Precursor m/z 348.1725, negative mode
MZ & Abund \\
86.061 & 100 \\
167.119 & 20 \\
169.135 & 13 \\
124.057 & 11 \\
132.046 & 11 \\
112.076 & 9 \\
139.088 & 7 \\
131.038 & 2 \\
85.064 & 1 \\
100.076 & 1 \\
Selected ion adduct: [M-H]-. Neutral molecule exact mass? 349.1802. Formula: C18H24FN3O3. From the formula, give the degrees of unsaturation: 8. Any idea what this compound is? N-(1-{[(2-fluoro-5-methylphenyl)carbamoyl]carbonyl}piperidin-3-yl)-2-methylpropanamide. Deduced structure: Fc1ccc(C)cc1NC(=O)C(=O)N1CCCC(NC(=O)C(C)C)C1. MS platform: Bruker timsTOF Pro 2. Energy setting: 60 eV. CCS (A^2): 185.3.
